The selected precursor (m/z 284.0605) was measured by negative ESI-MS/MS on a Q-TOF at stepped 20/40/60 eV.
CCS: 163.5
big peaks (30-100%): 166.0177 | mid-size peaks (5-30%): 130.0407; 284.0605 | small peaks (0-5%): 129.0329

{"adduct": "[M-H]-", "neutral_mass": "285.0669", "formula": "C15H12ClN3O", "rdbe": "11", "smiles": "c1ccccc1CC(=O)Nc1nc2c(Cl)cccc2[nH]1"}
